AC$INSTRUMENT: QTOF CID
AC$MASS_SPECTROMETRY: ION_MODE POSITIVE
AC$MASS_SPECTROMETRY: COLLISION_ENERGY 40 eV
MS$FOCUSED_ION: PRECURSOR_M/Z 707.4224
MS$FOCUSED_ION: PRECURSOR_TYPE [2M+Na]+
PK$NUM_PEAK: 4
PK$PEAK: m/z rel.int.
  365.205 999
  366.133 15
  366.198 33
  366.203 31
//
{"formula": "C18H26N6O", "precursor_ion": "C36H52N12NaO2+"}
